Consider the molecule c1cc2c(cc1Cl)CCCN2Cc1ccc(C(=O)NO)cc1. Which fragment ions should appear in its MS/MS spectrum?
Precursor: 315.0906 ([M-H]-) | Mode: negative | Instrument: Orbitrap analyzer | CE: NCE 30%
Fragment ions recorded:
high (30-100%): m/z 315.0892 / 149.0477 / 57.9929
low (0-5%): m/z 166.0423
